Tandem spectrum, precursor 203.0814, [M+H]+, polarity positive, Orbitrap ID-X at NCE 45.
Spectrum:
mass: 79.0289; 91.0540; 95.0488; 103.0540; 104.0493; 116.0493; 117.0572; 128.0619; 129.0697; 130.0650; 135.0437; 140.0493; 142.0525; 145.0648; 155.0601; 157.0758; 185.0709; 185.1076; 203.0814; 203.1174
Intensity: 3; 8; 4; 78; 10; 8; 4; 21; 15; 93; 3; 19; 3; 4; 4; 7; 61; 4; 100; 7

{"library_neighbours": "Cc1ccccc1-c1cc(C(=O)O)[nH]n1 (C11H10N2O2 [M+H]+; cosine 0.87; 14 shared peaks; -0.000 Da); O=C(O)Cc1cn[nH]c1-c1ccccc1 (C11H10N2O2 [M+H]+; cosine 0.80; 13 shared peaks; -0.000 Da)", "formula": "C11H10N2O2", "smiles": "Cc1c(-c2ccccc2)n[nH]c1C(=O)O", "name": "4-methyl-3-phenyl-1H-pyrazole-5-carboxylic acid"}
